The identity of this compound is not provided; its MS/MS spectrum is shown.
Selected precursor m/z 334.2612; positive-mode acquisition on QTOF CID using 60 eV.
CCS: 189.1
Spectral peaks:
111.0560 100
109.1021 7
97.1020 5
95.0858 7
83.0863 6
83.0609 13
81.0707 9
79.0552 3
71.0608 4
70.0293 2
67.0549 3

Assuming [M+H]+, subtracting the adduct gives 334.2612 - 1.0073 = 333.2539 Da for the neutral.
Within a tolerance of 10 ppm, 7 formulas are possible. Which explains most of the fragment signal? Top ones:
C15H32FN5O2 -0.2 ppm, 100%
C16H36N3O2P -1.8 ppm, 35%
C18H31N5O +3.2 ppm, 100%
Result: C18H31N5O (+3.2 ppm, RDBE 6). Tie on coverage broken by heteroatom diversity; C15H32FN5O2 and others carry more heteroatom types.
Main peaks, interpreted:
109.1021 C8H13+, loss of C10H19N5O
97.1020 C7H13+, loss of C11H19N5O
95.0858 C7H11+, loss of C11H21N5O
83.0863 C6H11+, loss of C12H21N5O
81.0707 C6H9+, loss of C12H23N5O
79.0552 C6H7+, loss of C12H25N5O
67.0549 C5H7+, loss of C13H25N5O
Bond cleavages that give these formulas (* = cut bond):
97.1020 *CC1(*)CCCCC1
95.0858 *CC1(*)CCCCC1
83.0863 *C1CCCCC1
81.0707 *C1CCCCC1
The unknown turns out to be 1-(2-aminoethyl)-N-({[1,1'-bi(cyclohexane)]-1-yl}methyl)-1H-1,2,3-triazole-4-carboxamide; its formula is C18H31N5O and its SMILES is NCCn1cc(C(=O)NCC2(C3CCCCC3)CCCCC2)nn1.
